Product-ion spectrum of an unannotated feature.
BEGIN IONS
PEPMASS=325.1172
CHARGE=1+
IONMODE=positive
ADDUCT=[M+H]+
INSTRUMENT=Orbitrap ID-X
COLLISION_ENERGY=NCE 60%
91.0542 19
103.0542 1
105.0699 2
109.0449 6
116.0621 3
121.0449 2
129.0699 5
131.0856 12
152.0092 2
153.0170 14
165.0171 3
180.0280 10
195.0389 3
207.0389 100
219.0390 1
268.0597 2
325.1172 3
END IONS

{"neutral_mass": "324.1096", "precursor_ion": "C19H18FN2S+", "fragments": "207.0389 C10H8FN2S+; 180.0280 C9H7FNS+; 131.0856 C10H11+; 109.0449 C7H6F+; 91.0542 C7H7+", "diagnostic_ions": "109.0449 = fluorobenzyl; 91.0542 = benzyl/tropylium", "formula": "C19H17FN2S", "rdbe": "12", "groups": "aniline nitrogen, benzene ring, pyrrolidine, thiazole, aryl fluoride", "smiles": "Fc1ccc(-c2csc(N3CCC(c4ccccc4)C3)n2)cc1", "name": "4-(4-fluorophenyl)-2-(3-phenylpyrrolidin-1-yl)-1,3-thiazole"}
